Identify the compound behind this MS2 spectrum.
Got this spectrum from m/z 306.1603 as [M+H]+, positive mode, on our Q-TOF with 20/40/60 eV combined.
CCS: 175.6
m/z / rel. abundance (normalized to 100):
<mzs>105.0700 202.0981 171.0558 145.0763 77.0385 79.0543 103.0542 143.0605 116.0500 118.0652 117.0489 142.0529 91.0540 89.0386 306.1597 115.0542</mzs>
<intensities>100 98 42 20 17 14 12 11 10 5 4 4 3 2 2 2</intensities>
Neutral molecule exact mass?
305.1528
What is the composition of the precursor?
C19H20N3O+
Major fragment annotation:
202.0981 C11H12N3O+, 171.0558 C10H7N2O+, 145.0763 C9H9N2+, 143.0605 C9H7N2+, 105.0700 C8H9+, 103.0542 C8H7+, 79.0543 C6H7+, 77.0385 C6H5+
Give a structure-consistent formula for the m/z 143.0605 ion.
C9H7N2+
Proposed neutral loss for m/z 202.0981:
C8H8
Are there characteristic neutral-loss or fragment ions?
91.0540 = benzyl/tropylium, 77.0385 = phenyl
Elemental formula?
C19H19N3O
How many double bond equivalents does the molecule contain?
12
List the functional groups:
amide; benzene ring; pyrazole
Which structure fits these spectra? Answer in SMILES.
CC(c1ccccc1)N(C)C(=O)c1ccc(-n2cccn2)cc1
Q: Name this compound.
N-methyl-N-(1-phenylethyl)-4-(1H-pyrazol-1-yl)benzamide
